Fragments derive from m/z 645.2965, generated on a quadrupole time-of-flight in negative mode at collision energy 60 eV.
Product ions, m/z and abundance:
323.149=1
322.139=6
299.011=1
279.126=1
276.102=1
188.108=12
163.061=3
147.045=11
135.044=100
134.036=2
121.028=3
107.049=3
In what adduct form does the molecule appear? [2M-H]-
Formula: C20H21NO3
Label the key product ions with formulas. 188.108 C12H14NO-; 147.045 C9H7O2-; 135.044 C8H7O2-; 107.049 C7H7O-
Write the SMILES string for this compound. O=C(N1CCOc2ccc(O)cc2C1)C1(c2ccccc2)CCC1
